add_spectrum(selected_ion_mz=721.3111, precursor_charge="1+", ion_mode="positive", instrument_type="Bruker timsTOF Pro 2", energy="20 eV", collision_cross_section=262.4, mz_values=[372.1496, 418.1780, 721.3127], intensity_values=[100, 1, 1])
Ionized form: [2M+Na]+. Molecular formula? C18H21F2N3O2.
